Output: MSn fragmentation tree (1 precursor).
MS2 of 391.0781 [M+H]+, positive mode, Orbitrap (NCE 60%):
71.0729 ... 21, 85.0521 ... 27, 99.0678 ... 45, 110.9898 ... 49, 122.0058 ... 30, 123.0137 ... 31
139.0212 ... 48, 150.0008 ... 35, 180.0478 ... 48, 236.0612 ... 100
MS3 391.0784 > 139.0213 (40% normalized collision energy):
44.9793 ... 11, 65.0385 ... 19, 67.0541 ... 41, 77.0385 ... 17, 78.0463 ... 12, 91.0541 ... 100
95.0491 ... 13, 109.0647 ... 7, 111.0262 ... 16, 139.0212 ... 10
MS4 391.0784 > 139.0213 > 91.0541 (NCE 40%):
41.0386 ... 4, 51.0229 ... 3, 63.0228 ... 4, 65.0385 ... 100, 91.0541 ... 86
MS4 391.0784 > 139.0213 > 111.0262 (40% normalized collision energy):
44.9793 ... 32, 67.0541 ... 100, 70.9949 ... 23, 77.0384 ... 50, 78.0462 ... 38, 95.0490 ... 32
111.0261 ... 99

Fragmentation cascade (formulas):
C18H19N2O4S2+ -(C11H12N2O3S)-> C7H7OS+ -(OS)-> C7H7+
C18H19N2O4S2+ -(C11H12N2O3S)-> C7H7OS+ -(CO)-> C6H7S+
formula: C18H18N2O4S2
smiles: Cc1ccc(S(=O)(=O)c2nc(-c3cccs3)oc2N2CCOCC2)cc1
